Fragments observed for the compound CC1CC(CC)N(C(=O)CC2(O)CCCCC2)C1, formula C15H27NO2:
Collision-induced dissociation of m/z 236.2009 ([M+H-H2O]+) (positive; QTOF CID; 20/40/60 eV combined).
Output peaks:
intense (> 30 %):
140.107 [C8H14NO+]; 236.202 [C15H26NO+]
moderate (5–30 %):
97.101 [C7H13+]; 112.112 [C7H14N+]
faint (≤ 5 %):
69.070 [C5H9+]; 81.070 [C6H9+]; 83.049 [C5H7O+]; 84.081 [C5H10N+]; 95.086 [C7H11+]; 114.128 [C7H16N+]
